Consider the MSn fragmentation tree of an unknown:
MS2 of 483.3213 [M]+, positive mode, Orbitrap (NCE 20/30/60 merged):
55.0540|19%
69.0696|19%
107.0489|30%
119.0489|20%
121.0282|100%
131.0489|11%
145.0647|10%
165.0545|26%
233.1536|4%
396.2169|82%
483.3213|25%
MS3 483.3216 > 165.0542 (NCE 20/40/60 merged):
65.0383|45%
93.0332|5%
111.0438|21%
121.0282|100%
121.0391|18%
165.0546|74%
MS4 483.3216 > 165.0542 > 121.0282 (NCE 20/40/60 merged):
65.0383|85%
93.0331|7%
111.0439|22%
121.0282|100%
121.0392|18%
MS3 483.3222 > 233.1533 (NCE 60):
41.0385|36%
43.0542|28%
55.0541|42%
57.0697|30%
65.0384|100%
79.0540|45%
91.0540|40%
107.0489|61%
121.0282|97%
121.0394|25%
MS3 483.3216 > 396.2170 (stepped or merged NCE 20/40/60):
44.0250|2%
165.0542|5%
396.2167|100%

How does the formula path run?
C29H43N2O4+ -(C14H22N2O2)-> C15H21O2+
C29H43N2O4+ -(C5H13N)-> C24H30NO4+
- State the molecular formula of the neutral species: C29H43N2O4+
- What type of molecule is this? Benzene and substituted derivatives / Anilides
- Structure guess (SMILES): CCCCCCCCOc1ccccc1C(=O)Nc1ccc(C(=O)OCC[N+](C)(CC)CC)cc1
- Which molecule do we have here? Otilonium
